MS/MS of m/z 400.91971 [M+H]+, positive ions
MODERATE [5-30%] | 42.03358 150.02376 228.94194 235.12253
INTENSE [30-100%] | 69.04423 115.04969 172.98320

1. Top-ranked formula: C12H9BrN4OS3
2. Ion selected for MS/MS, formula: C12H10BrN4OS3+
3. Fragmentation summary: 228.94194 C7H6BrN2S+; 172.98320 C5H5N2OS2+; 42.03358 C2H4N+
4. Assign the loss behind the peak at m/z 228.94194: C5H4N2OS2
5. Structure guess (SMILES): Cc1nnc(SCC(=O)Nc2nc3ccc(Br)cc3s2)s1
6. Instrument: Orbitrap ID-X
7. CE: 60% (normalized)
